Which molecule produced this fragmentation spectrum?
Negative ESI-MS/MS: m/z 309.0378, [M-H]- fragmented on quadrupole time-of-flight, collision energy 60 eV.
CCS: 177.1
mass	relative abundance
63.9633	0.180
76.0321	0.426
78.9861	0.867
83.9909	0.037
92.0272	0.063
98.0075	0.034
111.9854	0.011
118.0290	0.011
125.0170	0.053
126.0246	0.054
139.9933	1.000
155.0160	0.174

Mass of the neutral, [M-H]- basis: 309.0378 + 1.0073 = 310.0451 Da
Elemental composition C13H14N2O3S2 (+1.6 ppm, RDBE 8), picked from 82 formulas within 10 ppm.
Working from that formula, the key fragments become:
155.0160 C7H7O2S-, loss of C6H6N2OS
139.9933 C6H4O2S-, loss of C7H9N2OS
125.0170 C5H5N2S-, loss of C8H8O3S
83.9909 C3H2NS-, loss of C10H11NO3S
78.9861 CH3O2S-, loss of C12H10N2OS
76.0321 C6H4-, loss of C7H9N2O3S2
63.9633 O2S-, loss of C13H13N2OS
Cleavage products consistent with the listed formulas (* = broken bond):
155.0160 *c1ccc(S(C)(=O)=O)cc1
139.9933 *c1ccc(S(*)(=O)=O)cc1
125.0170 *NCc1csc(C)n1
83.9909 *c1csc(*)n1
With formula C13H14N2O3S2, the structure that explains the spectrum is Cc1nc(CNC(=O)c2ccc(S(C)(=O)=O)cc2)cs1.
